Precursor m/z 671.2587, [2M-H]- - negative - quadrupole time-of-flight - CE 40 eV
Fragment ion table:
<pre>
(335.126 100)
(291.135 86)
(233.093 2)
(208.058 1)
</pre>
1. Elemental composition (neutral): C16H20N2O6
2. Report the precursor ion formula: C32H39N4O12-
3. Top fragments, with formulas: 335.126 C16H19N2O6-, 291.135 C15H19N2O4-
4. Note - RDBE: 8
5. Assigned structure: O=C(O)CC1COCCN1C(=O)c1ccnc(OC2CCOC2)c1
